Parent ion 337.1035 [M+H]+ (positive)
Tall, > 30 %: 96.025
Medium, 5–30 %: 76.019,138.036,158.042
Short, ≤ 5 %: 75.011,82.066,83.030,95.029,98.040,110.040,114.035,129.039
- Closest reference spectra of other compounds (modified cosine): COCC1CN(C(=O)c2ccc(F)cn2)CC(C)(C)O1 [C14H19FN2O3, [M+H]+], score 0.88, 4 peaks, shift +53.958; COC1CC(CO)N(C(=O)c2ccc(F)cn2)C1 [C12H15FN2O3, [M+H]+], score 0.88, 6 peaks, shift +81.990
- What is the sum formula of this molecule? C13H18F2N2O4S
- How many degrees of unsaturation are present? 5
- Suggested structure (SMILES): COC1CCCN(S(=O)(=O)c2cccnc2OCC(F)F)C1
- Instrument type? Bruker timsTOF Pro 2
- Which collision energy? 60 eV
- Collision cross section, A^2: 159.8
